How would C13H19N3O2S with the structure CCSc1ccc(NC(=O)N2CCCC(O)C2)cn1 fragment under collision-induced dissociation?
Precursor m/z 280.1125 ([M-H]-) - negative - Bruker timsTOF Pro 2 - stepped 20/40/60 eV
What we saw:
peaks:
  280.1121: 100  # C13H18N3O2S-
  262.1025: 10  # C13H16N3OS-
  251.0736: 31  # C11H13N3O2S-
  207.0597: 22  # C10H11N2OS-
  153.0490: 9  # C7H9N2S-
  150.9978: 33  # C6H3N2OS-
  137.0176: 10  # C6H5N2S-
  124.0104: 10  # C5H4N2S-
CCS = 181.2
